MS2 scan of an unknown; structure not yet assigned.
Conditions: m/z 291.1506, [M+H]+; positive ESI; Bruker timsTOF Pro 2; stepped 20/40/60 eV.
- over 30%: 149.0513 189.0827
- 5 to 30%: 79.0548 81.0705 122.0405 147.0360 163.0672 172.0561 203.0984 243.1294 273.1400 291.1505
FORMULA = C16H19FN2O2
SMILES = N#Cc1c(F)cccc1N1CCCC1C1COCCC1O
